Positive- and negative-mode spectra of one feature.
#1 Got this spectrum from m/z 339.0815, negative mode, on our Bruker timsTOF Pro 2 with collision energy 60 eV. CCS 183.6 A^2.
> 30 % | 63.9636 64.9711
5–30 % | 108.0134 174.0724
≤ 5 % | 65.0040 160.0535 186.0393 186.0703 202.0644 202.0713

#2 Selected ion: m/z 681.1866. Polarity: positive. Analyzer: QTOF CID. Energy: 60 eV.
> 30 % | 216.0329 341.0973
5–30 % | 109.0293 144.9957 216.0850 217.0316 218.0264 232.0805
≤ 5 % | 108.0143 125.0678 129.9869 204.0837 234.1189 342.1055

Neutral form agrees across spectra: 340.0888 from 339.0815 as [M-H]-, 340.0897 from 681.1866 as [2M+H]+.
Question: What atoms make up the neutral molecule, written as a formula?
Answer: C15H17FN2O4S
Question: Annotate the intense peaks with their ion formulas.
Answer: from the [2M+H]+ precursor, 216.0329 C8H10NO4S+, 144.9957 C5H5O3S+
Question: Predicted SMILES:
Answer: Cc1cc(NC(=O)c2cc(S(=O)(=O)N(C)C)oc2C)ccc1F
Question: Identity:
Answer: 5-(dimethylsulfamoyl)-N-(4-fluoro-3-methylphenyl)-2-methylfuran-3-carboxamide
